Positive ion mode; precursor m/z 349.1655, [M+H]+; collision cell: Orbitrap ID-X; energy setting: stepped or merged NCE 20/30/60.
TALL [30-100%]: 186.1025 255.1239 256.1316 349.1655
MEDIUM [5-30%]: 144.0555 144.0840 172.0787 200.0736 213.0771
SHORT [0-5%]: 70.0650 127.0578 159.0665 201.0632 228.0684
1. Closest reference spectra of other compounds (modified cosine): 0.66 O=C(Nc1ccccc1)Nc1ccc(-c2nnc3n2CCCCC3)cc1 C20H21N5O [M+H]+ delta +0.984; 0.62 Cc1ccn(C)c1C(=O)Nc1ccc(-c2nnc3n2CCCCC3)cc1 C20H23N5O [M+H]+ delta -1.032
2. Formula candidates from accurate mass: C14H27F3O4S (0.0 ppm), C12H24N6O4S (+0.7 ppm), C20H20N4O2 (-1.2 ppm), C13H20N10S (-3.1 ppm); 31 CHNOPSFCl formulas within 5 ppm
3. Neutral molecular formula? C20H20N4O2
4. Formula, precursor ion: C20H21N4O2+
5. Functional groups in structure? benzene ring; imidazole
6. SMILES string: CCCn1cnc2ccc(-c3noc(C(C)Oc4ccccc4)n3)cc21
7. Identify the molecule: 6-[5-(1-PHENOXYETHYL)-1,2,4-OXADIAZOL-3-YL]-1-PROPYL-1H-1,3-BENZODIAZOLE
